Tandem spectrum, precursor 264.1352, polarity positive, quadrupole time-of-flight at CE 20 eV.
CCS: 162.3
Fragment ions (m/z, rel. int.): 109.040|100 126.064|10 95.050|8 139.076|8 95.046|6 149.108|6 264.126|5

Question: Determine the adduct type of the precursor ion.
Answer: [M+H-H2O]+
Question: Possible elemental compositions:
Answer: C13H19N3O4 (+3.3 ppm), C8H20ClN7O2 (+6.4 ppm), C13H19F4NO (-6.4 ppm), C13H20ClN5 (-8.0 ppm), C14H20FN3S (+8.2 ppm); 17 CHNOPSFCl formulas within 10 ppm
Question: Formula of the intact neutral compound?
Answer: C13H19N3O4
Question: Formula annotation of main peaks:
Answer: 139.076 C8H11O2+; 109.040 C5H5N2O+; 95.050 C6H7O+
Question: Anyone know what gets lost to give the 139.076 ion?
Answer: C5H7N3O
Question: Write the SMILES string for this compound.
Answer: Cn1cc(C(=O)NCC(C(=O)O)C2CCOCC2)cn1
